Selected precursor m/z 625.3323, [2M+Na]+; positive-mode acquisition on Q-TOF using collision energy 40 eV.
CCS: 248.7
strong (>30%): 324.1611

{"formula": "C15H27NO3S"}
